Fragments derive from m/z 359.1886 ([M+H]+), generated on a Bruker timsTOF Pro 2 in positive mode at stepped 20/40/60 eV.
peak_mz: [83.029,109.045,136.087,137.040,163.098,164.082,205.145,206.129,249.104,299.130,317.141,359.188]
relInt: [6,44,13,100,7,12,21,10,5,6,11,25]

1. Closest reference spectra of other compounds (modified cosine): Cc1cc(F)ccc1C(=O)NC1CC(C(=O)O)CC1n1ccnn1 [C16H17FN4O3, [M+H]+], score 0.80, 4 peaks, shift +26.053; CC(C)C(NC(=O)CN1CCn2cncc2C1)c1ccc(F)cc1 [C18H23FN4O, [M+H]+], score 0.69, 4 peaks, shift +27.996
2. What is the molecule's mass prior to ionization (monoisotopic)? 358.1805
3. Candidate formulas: C19H23FN4O2 (+2.3 ppm), C9H21F3N10O2 (+3.4 ppm), C12H20F2N10O (+6.6 ppm); 61 CHNOPSFCl formulas within 10 ppm
4. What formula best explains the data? C19H23FN4O2
5. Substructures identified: amide; lactam; benzene ring; pyrazole; aryl fluoride
6. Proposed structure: c1c(C(=O)NC2CCC(=O)NC2c2ccnn2C(C)C)ccc(C)c1F
7. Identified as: rac-3-fluoro-4-methyl-N-[(2R,3R)-6-oxo-2-[1-(propan-2-yl)-1H-pyrazol-5-yl]piperidin-3-yl]benzamide
